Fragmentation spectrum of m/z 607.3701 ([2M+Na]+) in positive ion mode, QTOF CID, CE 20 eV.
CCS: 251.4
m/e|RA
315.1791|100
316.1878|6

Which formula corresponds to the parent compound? C15H24N4O2.
